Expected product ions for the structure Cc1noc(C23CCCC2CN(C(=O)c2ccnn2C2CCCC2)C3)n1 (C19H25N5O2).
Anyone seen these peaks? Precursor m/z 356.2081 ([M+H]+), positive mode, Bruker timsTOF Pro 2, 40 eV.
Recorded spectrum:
- 95.0244 ... 924 <C4H3N2O+>
- 110.0968 ... 152 <C7H12N+>
- 165.1025 ... 31 <C9H13N2O+>
- 194.1295 ... 1000 <C10H16N3O+>
- 204.1139 ... 38 <C11H14N3O+>
- 288.1464 ... 281 <C14H18N5O2+>
